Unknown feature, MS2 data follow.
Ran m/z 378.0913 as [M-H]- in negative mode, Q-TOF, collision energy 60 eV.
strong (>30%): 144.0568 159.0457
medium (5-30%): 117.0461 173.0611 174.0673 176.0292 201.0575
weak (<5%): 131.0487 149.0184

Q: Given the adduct [M-H]-, what is the neutral mass? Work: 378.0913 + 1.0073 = 379.0986 Da.
Elemental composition C20H17N3O3S (-1.3 ppm, RDBE 14), picked from 139 formulas within 10 ppm.
Interpretation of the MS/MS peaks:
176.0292 C8H6N3S-, loss of C12H10O3
173.0611 C11H9O2-, loss of C9H7N3OS
159.0457 C10H7O2-, loss of C10H9N3OS
144.0568 C8H6N3-, loss of C12H10O3S
These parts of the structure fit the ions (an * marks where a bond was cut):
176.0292 *Sc1nncn1-c1ccccc1
173.0611 *c1cc2oc(=O)cc(*)c2cc1CC
144.0568 *c1nncn1-c1ccccc1
The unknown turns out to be 6-ethyl-7-hydroxy-4-{[(4-phenyl-4H-1,2,4-triazol-3-yl)sulfanyl]methyl}-2H-chromen-2-one; its formula is C20H17N3O3S and its SMILES is CCc1cc2c(CSc3nncn3-c3ccccc3)cc(=O)oc2cc1O.
